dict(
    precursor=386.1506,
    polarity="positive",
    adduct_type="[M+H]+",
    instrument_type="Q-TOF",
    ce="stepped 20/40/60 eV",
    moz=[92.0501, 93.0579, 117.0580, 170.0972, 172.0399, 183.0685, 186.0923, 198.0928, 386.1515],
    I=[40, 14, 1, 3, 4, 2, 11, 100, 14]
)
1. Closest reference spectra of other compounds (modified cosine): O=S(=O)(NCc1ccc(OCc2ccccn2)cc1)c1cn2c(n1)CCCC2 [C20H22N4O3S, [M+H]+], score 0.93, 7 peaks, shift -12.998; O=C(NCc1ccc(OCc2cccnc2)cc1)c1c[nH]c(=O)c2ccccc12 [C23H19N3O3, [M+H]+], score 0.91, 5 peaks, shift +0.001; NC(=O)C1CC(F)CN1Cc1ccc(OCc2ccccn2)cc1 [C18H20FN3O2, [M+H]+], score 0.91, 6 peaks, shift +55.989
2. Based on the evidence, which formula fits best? C23H19N3O3
3. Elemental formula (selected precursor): C23H20N3O3+
4. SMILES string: O=C(NCc1ccc(OCc2ccccn2)cc1)c1c[nH]c(=O)c2ccccc12
